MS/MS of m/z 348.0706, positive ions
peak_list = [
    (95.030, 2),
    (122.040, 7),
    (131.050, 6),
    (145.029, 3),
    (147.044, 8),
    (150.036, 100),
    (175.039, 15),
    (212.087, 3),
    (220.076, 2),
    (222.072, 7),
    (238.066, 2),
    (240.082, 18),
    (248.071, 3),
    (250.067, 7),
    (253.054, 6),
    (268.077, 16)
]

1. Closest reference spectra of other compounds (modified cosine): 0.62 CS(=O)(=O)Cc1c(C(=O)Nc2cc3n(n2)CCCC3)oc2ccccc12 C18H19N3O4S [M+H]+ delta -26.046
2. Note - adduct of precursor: [M+H]+
3. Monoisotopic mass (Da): 347.0628
4. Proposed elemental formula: C17H14FNO4S
5. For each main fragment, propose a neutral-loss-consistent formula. 268.077 C16H11FNO2+, 250.067 C16H9FNO+, 240.082 C15H11FNO+, 222.072 C15H9FN+, 212.087 C14H11FN+, 147.044 C9H7O2+, 122.040 C7H5FN+
6. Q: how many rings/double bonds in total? 11
7. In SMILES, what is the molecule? CS(=O)(=O)Cc1c(C(=O)Nc2cccc(F)c2)oc2ccccc12
8. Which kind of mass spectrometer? Bruker timsTOF Pro 2
9. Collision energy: 40 eV
10. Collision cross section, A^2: 178.8
